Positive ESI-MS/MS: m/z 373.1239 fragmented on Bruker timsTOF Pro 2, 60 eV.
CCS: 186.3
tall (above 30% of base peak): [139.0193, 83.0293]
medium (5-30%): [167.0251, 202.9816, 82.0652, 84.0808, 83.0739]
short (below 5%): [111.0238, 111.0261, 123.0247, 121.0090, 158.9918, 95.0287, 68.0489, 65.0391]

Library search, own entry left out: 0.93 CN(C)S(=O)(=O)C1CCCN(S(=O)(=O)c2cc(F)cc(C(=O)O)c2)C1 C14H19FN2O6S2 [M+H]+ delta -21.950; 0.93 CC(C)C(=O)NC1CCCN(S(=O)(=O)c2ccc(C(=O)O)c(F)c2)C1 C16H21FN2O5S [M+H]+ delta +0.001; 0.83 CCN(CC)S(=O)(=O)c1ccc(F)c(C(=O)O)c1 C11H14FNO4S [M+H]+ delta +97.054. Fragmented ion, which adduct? [M+H]+. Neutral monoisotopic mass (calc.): 372.1155. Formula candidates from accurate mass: C16H21FN2O5S (+3.0 ppm), C9H21F5N6S2 (-6.2 ppm), C14H29O5PS2 (-7.5 ppm); 124 CHNOPSFCl formulas within 10 ppm. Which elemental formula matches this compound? C16H21FN2O5S. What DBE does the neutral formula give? 7. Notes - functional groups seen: carboxylic acid; amide; sulfonamide; benzene ring; piperidine; aryl fluoride. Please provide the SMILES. O=S(=O)(c1cc(F)cc(C(=O)O)c1)N1CCCC(NC(=O)C(C)C)C1.
